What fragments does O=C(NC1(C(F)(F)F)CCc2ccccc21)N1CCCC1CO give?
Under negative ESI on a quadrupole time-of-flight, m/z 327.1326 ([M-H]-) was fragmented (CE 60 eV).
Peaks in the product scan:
#M/Z Relative
68.996 100
80.049 5
82.067 4
98.062 4
102.037 5
128.050 92
130.066 9
156.045 32
